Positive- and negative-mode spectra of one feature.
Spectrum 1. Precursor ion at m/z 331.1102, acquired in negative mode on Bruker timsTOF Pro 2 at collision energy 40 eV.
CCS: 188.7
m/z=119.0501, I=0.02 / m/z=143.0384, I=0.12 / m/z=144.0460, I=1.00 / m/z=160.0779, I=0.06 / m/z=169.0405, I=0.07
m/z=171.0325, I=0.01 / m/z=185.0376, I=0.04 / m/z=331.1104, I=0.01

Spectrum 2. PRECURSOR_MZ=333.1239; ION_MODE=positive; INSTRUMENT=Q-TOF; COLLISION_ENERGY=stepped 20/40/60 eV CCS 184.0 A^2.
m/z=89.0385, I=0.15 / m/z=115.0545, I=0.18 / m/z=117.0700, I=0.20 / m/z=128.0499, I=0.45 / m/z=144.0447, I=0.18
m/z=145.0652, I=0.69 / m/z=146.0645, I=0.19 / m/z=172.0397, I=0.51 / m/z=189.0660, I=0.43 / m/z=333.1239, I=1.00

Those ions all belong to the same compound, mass 332.1175 from 331.1102 as [M-H]-, 332.1166 from 333.1239 as [M+H]+.
What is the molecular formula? C20H16N2O3. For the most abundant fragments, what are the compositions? from the [M+H]+ precursor, 189.0660 C10H9N2O2+, 172.0397 C10H6NO2+, 145.0652 C10H9O+, 128.0499 C9H6N+, 117.0700 C9H9+. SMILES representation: CC(NC(=O)c1c[nH]c(=O)c2ccccc12)c1cc2ccccc2o1.
